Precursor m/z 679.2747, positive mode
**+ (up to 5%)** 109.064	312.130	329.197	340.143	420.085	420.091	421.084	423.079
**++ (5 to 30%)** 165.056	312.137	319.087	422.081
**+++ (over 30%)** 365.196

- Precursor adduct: [2M+H]+
- Predicted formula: C17H17N5O3
- Peak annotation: 165.056 C9H9O3+, 109.064 C7H9O+
- Give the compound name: 2,5-dimethoxy-N-[4-methyl-3-(1H-1,2,3,4-tetrazol-1-yl)phenyl]benzamide
- SMILES: COc1ccc(OC)c(C(=O)Nc2ccc(C)c(-n3cnnn3)c2)c1
- MS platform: Bruker timsTOF Pro 2
- Which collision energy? 40 eV
- Collision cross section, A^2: 251.3
